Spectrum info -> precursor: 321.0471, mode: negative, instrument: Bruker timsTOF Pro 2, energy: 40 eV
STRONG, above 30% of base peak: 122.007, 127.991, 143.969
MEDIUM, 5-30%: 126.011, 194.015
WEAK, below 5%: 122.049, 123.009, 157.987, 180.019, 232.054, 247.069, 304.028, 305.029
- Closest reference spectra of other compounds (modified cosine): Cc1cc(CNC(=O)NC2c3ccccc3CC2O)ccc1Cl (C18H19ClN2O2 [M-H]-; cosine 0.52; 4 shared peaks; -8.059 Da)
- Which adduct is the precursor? [M-H]-
- Possible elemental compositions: C15H15ClN2O2S (+0.3 ppm), C10H18ClF3N2S2 (-2.6 ppm), C11H8F2N8S (-5.3 ppm), C7H20Cl2N6S2 (-7.5 ppm), C10H12F6N2OS (-9.6 ppm); 97 CHNOPSFCl formulas within 10 ppm
- Which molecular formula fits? C15H15ClN2O2S
- Give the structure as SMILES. c1nc(SCC(=O)NCc2cccc(OC)c2)ccc1Cl
- Which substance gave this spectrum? 2-[(5-chloropyridin-2-yl)sulfanyl]-N-[(3-methoxyphenyl)methyl]acetamide
